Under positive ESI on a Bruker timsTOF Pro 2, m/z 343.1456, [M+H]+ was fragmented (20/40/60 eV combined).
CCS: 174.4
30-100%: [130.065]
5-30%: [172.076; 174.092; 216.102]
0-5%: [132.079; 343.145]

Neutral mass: 342.1380
Neutral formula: C19H19FN2O3
Major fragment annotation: 216.102 C13H14NO2+; 172.076 C11H10NO+; 130.065 C9H8N+
Groups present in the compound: amide; phenol; benzene ring; aryl fluoride
Output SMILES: CC(=O)N1CC(CCC(=O)Nc2cc(F)ccc2O)c2ccccc21
